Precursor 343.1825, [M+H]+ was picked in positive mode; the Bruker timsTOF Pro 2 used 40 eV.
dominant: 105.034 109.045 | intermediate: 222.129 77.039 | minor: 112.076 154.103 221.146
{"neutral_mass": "342.1744", "formula": "C20H23FN2O2", "fragments": "222.129 C13H17FNO+; 112.076 C6H10NO+; 109.045 C7H6F+; 105.034 C7H5O+; 77.039 C6H5+", "smiles": "c1ccccc1C(=O)NCCCC(=O)N(CC)Cc1cccc(F)c1"}
